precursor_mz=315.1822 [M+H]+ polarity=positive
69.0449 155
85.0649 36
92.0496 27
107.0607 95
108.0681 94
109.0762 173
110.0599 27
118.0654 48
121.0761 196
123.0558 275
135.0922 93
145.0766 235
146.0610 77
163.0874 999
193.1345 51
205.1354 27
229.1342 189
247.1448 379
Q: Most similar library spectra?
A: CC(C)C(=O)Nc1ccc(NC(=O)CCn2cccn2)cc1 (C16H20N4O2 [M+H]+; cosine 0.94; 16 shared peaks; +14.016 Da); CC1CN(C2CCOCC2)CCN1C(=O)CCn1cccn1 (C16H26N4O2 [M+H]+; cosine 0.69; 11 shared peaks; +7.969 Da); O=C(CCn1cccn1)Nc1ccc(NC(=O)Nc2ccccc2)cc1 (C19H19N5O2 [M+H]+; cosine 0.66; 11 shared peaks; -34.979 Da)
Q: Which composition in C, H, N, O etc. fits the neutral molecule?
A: C17H22N4O2
Q: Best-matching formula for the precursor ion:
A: C17H23N4O2+
Q: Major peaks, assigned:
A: 247.1448 C14H19N2O2+, 163.0874 C9H11N2O+, 145.0766 C9H9N2+, 123.0558 C6H7N2O+, 121.0761 C7H9N2+
Q: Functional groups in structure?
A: amide; benzene ring; pyrazole
Q: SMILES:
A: CC(C)CC(=O)Nc1ccc(NC(=O)CCn2cccn2)cc1
Q: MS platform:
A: Bruker timsTOF Pro 2
Q: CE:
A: 40 eV
Q: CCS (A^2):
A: 188.3
